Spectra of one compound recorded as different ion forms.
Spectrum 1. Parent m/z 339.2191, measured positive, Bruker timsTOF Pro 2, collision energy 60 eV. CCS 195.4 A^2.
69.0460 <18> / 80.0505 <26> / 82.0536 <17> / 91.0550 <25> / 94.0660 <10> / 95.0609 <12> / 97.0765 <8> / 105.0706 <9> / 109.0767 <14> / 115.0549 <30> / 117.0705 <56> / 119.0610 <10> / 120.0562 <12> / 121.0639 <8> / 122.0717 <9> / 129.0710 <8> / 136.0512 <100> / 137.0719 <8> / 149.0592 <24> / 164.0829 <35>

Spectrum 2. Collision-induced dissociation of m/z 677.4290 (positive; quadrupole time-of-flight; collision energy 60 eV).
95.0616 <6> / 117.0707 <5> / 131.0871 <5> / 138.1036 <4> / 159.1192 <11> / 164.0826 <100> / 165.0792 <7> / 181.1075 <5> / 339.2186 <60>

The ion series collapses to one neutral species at 338.2118 from 339.2191 as [M+H]+; 338.2109 from 677.4290 as [2M+H]+.
{"formula": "C20H26N4O", "fragments": "from the [M+H]+ precursor, 164.0829 C8H10N3O+; 136.0512 C6H6N3O+; 117.0705 C9H9+; 115.0549 C9H7+; 80.0505 C5H6N+", "smiles": "Cn1cc(NC(=O)NCC2CCc3ccccc3CC2)c(C2CC2)n1", "name": "3-(3-cyclopropyl-1-methyl-1H-pyrazol-4-yl)-1-({6,7,8,9-tetrahydro-5H-benzo[7]annulen-7-yl}methyl)urea"}
